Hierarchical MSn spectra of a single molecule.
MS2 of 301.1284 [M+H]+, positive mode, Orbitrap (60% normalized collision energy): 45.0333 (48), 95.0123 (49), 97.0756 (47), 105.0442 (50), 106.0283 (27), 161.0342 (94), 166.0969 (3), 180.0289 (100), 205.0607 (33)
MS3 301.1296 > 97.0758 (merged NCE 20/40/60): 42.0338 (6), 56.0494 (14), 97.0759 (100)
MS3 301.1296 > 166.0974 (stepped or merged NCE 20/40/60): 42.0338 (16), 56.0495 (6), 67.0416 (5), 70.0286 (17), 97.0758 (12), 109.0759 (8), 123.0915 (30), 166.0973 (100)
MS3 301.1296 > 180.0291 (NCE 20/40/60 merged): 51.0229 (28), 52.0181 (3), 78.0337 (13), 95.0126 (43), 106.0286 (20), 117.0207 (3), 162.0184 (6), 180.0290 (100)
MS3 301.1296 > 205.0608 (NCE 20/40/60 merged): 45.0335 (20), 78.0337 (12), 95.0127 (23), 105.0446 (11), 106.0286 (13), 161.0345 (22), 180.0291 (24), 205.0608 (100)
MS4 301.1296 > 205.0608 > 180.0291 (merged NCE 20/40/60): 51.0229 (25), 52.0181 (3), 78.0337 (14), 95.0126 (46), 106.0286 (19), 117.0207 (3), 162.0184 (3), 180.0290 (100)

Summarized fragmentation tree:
C15H17N4O3+ -(C10H8N2O3)-> C5H9N2+
C15H17N4O3+ -(C7H5NO2)-> C8H12N3O+
C15H17N4O3+ -(C5H8N2)-> C10H9N2O3+
FORMULA	C15H16N4O3
SMILES	o1cccc1-c1cc(C(=O)NCCn2nc(C)cc2C)no1
